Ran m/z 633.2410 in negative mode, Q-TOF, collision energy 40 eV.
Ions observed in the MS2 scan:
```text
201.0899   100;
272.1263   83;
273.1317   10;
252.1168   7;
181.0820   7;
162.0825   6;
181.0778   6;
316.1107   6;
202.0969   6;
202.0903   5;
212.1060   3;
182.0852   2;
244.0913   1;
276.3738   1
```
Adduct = [2M-H]-
Formula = C15H18F3NO3
Fragments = 272.1263 C14H17F3NO-, 201.0899 C11H12F3-
Smiles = CCN(C(=O)C(C)C(=O)O)C(C)c1cccc(C(F)(F)F)c1
